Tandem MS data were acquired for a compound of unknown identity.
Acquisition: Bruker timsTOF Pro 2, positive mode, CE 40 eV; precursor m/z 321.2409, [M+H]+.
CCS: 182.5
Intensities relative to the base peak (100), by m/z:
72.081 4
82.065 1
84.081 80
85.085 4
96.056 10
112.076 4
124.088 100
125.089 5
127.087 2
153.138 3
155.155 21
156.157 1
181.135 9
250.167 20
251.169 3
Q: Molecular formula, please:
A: C16H28N6O
Q: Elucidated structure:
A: CCn1nc(C)c(CNC(=O)N2CCCC2CN2CCCC2)n1
Q: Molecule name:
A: N-[(2-ethyl-5-methyl-2H-1,2,3-triazol-4-yl)methyl]-2-[(pyrrolidin-1-yl)methyl]pyrrolidine-1-carboxamide
